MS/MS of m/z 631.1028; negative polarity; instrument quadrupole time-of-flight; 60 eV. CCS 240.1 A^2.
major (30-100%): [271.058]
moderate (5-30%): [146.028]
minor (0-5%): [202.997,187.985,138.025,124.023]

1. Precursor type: [2M-H]-
2. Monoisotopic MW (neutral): 316.0551
3. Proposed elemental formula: C12H16N2O4S2
4. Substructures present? carboxylic acid, sulfonamide, piperidine, thiazole
5. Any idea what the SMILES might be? C(=O)(O)C1CCCN(S(=O)(=O)c2cnc(C3CC3)s2)C1
6. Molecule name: 1-[(2-cyclopropyl-1,3-thiazol-5-yl)sulfonyl]piperidine-3-carboxylic acid
